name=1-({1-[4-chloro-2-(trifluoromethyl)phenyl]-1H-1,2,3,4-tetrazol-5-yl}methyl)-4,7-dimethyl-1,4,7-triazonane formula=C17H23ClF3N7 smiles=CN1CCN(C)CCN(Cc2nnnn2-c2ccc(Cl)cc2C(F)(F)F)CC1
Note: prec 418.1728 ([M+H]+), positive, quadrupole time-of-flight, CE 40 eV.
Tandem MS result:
small (up to 5%): 86.0966; 101.1075; 139.1234; 155.1412; 233.0092 | medium (5 to 30%): 72.0809; 84.0809; 85.0759; 96.0811; 97.0769; 98.0838; 99.0920; 111.0921; 112.0998; 125.1076 | large (over 30%): 70.0651; 82.0650; 113.1078; 127.1233; 170.1656
CCS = 189.7
